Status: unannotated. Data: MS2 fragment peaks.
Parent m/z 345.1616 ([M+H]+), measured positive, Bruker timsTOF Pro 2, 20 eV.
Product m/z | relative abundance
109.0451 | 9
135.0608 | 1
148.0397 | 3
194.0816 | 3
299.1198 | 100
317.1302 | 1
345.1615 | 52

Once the [M+H]+ adduct is accounted for, M = 345.1616 - 1.0073 = 344.1543 Da.
Elemental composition C19H21FN2O3 (+2.0 ppm, RDBE 10), picked from 64 formulas within 10 ppm.
Diagnostic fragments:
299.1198 C17H16FN2O2+, loss of ethanol (C2H6O)
109.0451 C7H6F+, loss of C12H16N2O3; fluorobenzyl
Which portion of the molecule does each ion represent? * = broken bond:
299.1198 *C(=O)c1[nH]c(C)c(C(=O)N2CC(c3cccc(F)c3)C2)c1C
109.0451 *C(*)c1cccc(F)c1
Hence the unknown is CCOC(=O)c1[nH]c(C)c(C(=O)N2CC(c3cccc(F)c3)C2)c1C, corresponding to C19H21FN2O3.
